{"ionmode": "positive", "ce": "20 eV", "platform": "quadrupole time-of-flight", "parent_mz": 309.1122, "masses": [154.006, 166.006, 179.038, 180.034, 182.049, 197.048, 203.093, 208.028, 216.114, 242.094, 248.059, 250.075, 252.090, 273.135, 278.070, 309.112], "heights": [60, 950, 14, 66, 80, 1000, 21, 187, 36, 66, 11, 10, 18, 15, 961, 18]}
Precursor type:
[M+H]+
Formulas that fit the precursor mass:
C14H19F3O2S (-2.8 ppm), C14H17ClN4O2 (+3.0 ppm), C16H17FO5 (-3.5 ppm), C9H18Cl2N8 (+5.8 ppm), C13H21ClO6 (+7.3 ppm); 52 CHNOPSFCl formulas within 10 ppm
Neutral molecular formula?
C14H17ClN4O2
Can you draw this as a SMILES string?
CNC(=O)c1ccc(Cl)cc1NCc1noc(C(C)C)n1
Give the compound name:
4-chloro-N-methyl-2-({[5-(propan-2-yl)-1,2,4-oxadiazol-3-yl]methyl}amino)benzamide
